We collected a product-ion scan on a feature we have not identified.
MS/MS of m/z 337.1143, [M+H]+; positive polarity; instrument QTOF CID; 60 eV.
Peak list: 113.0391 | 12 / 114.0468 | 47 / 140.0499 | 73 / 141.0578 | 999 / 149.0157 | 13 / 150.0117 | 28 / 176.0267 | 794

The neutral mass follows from [M+H]+ as 337.1143 - 1.0073 = 336.1070 Da.
Elemental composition C17H21ClN2OS (+2.1 ppm, RDBE 8), picked from 83 formulas within 10 ppm.
Fragment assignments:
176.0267 C10H7ClN+, loss of C7H15NOS
141.0578 C10H7N+, loss of C7H15ClNOS
140.0499 C10H6N+, loss of C7H16ClNOS
Which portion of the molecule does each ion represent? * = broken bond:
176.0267 *Cc1ccc(Cl)c2cccnc12
141.0578 *Cc1ccc(*)c2cccnc12
140.0499 *Cc1ccc(*)c2cccnc12
Everything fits OCCN(Cc1ccc(Cl)c2cccnc12)C1CCSCC1, a C17H21ClN2OS molecule.
